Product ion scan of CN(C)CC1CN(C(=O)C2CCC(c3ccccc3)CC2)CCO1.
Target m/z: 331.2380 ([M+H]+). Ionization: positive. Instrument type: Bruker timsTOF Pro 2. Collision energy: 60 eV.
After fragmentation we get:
(65.0388 2.4) <C5H5+>
(79.0546 2.9) <C6H7+>
(81.0699 6.7) <C6H9+>
(84.0811 2.5) <C5H10N+>
(91.0545 100.0) <C7H7+>
(105.0700 2.1) <C8H9+>
(115.0543 3.3) <C9H7+>
(117.0702 9.4) <C9H9+>
CCS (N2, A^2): 187.5
